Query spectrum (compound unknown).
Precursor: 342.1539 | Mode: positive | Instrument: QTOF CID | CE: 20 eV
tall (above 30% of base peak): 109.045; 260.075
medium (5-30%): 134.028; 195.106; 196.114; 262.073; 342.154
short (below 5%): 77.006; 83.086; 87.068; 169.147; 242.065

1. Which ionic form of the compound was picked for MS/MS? [M+H]+
2. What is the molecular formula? C17H24FNO3S
3. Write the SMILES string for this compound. CC(C(=O)N(C)C1CCCCC1)S(=O)(=O)Cc1cccc(F)c1
